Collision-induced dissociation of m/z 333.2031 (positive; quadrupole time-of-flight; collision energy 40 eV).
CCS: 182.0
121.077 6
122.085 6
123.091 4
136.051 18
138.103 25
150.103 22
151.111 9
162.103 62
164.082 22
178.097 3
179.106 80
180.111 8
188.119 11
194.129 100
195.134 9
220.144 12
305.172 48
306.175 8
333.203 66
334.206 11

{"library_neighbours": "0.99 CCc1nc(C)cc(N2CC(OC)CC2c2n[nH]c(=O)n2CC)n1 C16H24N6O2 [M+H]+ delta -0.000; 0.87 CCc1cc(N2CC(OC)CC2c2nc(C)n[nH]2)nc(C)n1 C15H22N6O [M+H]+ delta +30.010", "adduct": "[M+H]+", "formula": "C16H24N6O2", "neutral_losses": "C2H4 (ethylene) to 305.172", "groups": "methoxy; pyrrolidine; pyrimidine", "smiles": "CCc1cc(N2CC(OC)CC2c2n[nH]c(=O)n2CC)nc(C)n1"}
